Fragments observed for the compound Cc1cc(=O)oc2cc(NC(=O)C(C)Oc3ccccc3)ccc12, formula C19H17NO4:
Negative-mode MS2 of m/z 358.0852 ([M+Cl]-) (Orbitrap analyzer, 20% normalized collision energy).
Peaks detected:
322.1076; 100 | 175.0393; 8 | 250.0866; 6.
